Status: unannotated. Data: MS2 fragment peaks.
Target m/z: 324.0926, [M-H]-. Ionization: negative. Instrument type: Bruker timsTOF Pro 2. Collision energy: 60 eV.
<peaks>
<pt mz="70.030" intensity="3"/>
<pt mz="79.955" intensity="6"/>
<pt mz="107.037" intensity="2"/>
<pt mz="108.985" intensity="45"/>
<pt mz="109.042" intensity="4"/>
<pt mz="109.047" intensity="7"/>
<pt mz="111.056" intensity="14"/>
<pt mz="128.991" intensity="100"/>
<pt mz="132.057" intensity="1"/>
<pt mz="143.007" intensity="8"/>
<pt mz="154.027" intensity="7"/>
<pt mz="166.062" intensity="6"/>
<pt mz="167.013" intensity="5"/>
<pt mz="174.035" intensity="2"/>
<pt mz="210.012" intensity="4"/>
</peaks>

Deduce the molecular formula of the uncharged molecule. C15H17ClFN3O2. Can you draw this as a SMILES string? CN1CCN(C(=O)NC2CC2c2ccc(Cl)c(F)c2)CC1=O.
